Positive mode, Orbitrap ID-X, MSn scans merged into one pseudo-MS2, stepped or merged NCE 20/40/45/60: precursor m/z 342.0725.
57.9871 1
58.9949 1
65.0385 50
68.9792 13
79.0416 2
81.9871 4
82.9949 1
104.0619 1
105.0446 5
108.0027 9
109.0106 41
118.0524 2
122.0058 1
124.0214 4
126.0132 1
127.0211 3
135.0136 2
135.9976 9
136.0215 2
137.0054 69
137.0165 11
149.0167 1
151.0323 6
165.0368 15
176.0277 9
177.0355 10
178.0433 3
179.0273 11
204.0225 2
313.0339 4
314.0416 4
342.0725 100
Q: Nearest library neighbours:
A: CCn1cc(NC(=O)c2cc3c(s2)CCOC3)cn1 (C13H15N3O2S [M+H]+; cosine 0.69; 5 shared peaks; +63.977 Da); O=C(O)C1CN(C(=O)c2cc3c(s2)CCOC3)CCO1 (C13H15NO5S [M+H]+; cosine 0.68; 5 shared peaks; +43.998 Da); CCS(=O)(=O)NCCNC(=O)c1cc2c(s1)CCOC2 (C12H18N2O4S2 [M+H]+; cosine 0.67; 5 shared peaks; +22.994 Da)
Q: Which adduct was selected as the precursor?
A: [M+H]+
Q: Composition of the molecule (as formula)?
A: C17H15N3OS2
Q: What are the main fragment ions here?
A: 177.0355 C8H7N3S+; 165.0368 C9H9OS+; 137.0054 C7H5OS+; 109.0106 C6H5S+; 68.9792 C3HS+
Q: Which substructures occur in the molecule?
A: amide; thioether; benzene ring; pyridine; thiazole
Q: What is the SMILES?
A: CCSc1ccc(C(=O)Nc2nc(-c3cccnc3)cs2)cc1
